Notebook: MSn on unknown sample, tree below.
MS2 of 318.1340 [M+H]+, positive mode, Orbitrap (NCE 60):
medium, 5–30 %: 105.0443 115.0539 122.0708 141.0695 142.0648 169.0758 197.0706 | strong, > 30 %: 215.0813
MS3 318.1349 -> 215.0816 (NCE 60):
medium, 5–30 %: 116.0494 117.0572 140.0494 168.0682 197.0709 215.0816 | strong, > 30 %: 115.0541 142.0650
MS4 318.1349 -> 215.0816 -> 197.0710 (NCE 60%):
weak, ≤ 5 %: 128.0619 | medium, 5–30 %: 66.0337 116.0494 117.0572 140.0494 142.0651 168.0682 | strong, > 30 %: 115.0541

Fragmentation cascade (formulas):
C18H16N5O+ -(C8H7)-> C10H9N5O+ -(H2O)-> C10H7N5+
Question: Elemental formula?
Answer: C18H15N5O
Question: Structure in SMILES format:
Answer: O=C(NN=Cc1cccnc1)c1[nH]nc2c1CCc1ccccc1-2
